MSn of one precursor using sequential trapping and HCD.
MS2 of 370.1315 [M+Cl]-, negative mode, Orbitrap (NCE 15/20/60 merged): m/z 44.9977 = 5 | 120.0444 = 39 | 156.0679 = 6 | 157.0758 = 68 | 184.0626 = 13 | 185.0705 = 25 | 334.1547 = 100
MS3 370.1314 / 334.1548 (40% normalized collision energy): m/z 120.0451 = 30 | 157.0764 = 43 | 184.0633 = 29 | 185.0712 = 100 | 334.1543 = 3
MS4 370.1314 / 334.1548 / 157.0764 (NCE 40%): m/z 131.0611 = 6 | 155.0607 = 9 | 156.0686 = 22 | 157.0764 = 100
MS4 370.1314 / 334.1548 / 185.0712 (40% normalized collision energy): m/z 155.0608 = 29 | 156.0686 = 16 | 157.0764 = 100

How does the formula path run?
C20H21ClN3O2-, minus ClH gives C20H20N3O2-, minus C10H11NO2 gives C10H9N2-
C20H21ClN3O2-, minus ClH gives C20H20N3O2-, minus C9H11NO gives C11H9N2O-
Q: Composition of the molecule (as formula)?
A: C20H21N3O2
Q: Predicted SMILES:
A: CCOc1ccc(N2CC(c3nc4ccc(C)cc4[nH]3)CC2=O)cc1
